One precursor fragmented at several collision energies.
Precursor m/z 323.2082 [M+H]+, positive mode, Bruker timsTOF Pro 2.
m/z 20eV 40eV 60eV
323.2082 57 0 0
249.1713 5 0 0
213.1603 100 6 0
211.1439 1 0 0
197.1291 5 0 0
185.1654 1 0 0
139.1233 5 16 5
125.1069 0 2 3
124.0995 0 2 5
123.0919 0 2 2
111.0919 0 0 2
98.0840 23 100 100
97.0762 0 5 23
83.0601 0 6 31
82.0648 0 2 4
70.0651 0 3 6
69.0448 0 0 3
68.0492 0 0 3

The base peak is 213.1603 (C11H21N2O2+) when the collision energy is low and 98.0840 (C5H10N2+) when it is high.
fragments	213.1603 C11H21N2O2+; 139.1233 C8H15N2+; 98.0840 C5H10N2+; 97.0762 C5H9N2+; 83.0601 C4H7N2+
formula	C16H26N4O3
smiles	CCOC(=O)C(CC)N1CCN(Cc2noc(C3CC3)n2)CC1
